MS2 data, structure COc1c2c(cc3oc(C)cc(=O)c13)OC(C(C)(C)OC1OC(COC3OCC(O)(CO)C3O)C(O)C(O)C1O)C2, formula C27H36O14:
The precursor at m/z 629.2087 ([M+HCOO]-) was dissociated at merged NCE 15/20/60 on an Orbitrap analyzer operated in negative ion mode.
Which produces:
59.0134   100 C2H3O2-, 71.0134   58 C3H3O2-, 73.0290   28 C3H5O2-, 89.0240   74 C3H5O3-, 99.0084   48 C4H3O3-, 101.0240   29 C4H5O3-, 113.0243   8 C5H5O3-, 149.0450   23 C5H9O5-, 239.0713   11 C15H11O3-, 271.0971   65 C16H15O4-, 293.0873   7 C11H17O9-, 583.2032   49 C27H35O14-
